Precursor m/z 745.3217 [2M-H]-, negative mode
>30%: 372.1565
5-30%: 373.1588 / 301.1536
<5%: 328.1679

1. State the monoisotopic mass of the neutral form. 373.1638
2. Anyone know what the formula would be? C19H23N3O5
3. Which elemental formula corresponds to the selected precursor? C38H45N6O10-
4. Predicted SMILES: CC(C)(C(=O)O)n1cc(NC(=O)c2ccc(OC3CCOCC3)cc2)cn1
5. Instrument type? Bruker timsTOF Pro 2
6. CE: 40 eV
7. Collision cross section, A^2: 269.7
